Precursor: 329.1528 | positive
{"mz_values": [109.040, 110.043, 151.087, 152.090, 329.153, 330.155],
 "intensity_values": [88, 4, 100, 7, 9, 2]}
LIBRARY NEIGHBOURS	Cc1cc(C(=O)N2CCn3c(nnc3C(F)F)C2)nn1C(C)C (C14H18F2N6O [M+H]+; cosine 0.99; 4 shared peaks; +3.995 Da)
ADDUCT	[M+H]+
FORMULA	C16H17FN6O
FRAGMENTS	151.087 C8H11N2O+, 109.040 C5H5N2O+
GROUPS	amide; benzene ring; pyrazole; aryl fluoride
SMILES	Cc1cc(C(=O)Nc2ccc(F)c(-c3nc[nH]n3)c2)nn1C(C)C
NAME	N-[4-fluoro-3-(1H-1,2,4-triazol-3-yl)phenyl]-5-methyl-1-(propan-2-yl)-1H-pyrazole-3-carboxamide
INSTRUMENT	Bruker timsTOF Pro 2
COLLISION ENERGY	20/40/60 eV combined
CCS	185.5
